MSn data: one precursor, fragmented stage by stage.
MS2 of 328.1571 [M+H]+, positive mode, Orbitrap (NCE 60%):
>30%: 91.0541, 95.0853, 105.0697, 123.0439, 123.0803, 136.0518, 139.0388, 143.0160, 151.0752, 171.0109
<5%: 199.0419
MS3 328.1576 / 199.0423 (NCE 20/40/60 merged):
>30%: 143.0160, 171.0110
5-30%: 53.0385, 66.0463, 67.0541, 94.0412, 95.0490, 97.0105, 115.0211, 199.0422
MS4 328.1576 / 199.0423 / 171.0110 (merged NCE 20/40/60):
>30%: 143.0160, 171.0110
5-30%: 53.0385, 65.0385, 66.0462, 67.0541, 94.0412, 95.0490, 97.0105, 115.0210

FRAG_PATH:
C16H26NO4S+, minus C7H15NO gives C9H11O3S+, minus C2H4 gives C7H7O3S+
1. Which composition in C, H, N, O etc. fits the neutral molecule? C16H25NO4S
2. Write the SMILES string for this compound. CCOc1cc(S(=O)(=O)NC2CCCC2)c(OCC)cc1C
